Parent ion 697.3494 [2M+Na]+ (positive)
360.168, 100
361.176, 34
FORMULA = C17H24FN3O3
INSTRUMENT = Bruker timsTOF Pro 2
COLLISION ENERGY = 40 eV
CCS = 249.8
